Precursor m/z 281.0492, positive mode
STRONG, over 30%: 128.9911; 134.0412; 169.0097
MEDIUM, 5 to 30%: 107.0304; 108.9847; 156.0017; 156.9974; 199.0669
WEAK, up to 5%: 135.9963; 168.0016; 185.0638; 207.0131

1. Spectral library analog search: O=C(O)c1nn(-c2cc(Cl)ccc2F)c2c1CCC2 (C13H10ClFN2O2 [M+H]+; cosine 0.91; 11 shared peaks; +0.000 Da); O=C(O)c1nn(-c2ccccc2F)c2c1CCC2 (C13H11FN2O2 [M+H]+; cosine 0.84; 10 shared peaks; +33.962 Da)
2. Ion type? [M+H]+
3. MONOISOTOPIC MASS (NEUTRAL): 280.0415
4. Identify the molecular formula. C13H10ClFN2O2
5. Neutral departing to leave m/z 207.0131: C3H6O2
6. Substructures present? carboxylic acid; benzene ring; pyrazole; aryl fluoride; aryl chloride
7. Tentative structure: C(=O)(O)c1nn(-c2ccc(Cl)cc2F)c2c1CCC2
8. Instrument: Bruker timsTOF Pro 2
9. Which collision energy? 60 eV
10. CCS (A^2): 159.8
